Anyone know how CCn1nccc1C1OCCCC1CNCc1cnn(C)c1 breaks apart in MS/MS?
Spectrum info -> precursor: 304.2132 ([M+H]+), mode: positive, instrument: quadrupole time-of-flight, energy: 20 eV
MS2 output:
Peak,Ion m/z,Rel. Int.,ion
1,95.0609,100,C5H7N2+
2,275.1875,58,C15H23N4O+
3,193.1343,9,C11H17N2O+
4,191.1298,7,
5,304.2142,7,C16H26N5O+
6,181.1340,6,C10H17N2O+
7,222.1605,2,C12H20N3O+
